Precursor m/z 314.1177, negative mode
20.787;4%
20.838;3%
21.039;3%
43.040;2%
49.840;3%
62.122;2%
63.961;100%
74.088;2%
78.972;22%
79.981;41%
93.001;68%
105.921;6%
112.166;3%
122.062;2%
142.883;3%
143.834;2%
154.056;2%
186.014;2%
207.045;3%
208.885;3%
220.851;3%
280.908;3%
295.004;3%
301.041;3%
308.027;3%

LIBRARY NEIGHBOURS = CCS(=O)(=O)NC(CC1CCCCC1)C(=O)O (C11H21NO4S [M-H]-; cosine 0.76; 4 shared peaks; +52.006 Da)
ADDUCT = [M-H]-
CANDIDATE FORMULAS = C13H21N3O4S (-1.0 ppm), C10H19F2N3O6 (+2.5 ppm), C12H24Cl2FN3O (-9.7 ppm); 46 CHNOPSFCl formulas within 10 ppm
FORMULA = C13H21N3O4S
SMILES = Cn1nccc1C1OCCCC1CNS(=O)(=O)C1COC1
INSTRUMENT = Bruker timsTOF Pro 2
COLLISION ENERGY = 60 eV
CCS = 179.1
